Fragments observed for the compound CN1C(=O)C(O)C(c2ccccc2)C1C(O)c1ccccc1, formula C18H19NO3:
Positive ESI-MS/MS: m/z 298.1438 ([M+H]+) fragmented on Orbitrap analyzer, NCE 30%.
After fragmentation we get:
m/z 44.0495, 10 [C2H6N+]; 79.0541, 18 [C6H7+]; 107.0490, 64 [C7H7O+]; 120.0807, 18 [C8H10N+]; 132.0807, 17 [C9H10N+]; 146.0964, 9 [C10H12N+]; 148.0756, 24 [C9H10NO+]; 174.0914, 100 [C11H12NO+]; 191.0856, 14 [C15H11+]; 193.1013, 16 [C15H13+]; 205.1014, 56 [C16H13+]; 234.1279, 15 [C17H16N+]; 252.1385, 11 [C17H18NO+]; 262.1230, 12 [C18H16NO+]; 280.1337, 28 [C18H18NO2+]; 298.1443, 10 [C18H20NO3+].
